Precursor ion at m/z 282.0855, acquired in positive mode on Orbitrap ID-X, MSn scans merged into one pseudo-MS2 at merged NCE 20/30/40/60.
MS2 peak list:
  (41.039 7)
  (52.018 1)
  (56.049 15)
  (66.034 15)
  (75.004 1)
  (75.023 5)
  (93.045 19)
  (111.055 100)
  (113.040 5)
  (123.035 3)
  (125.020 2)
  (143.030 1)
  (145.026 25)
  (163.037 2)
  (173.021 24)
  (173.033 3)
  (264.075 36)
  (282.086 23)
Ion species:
[M+H]+
What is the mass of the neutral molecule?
281.0776
Precursor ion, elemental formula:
C13H11F3N3O+
Determine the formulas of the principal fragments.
264.075 C13H9F3N3+; 173.021 C8H4F3O+; 145.026 C7H4F3+; 93.045 C5H5N2+; 75.023 C6H3+
Fragment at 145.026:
C7H4F3+
What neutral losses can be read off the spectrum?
H2O (water) to 264.075
Predicted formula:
C13H10F3N3O
Calculate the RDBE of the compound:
9
Name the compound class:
Trifluoromethylbenzenes
Groups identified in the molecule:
amide; benzene ring; pyridine; trifluoromethyl
Structure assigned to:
TFAP
Inferred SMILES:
Nc1ccc(NC(=O)c2ccc(C(F)(F)F)cc2)nc1
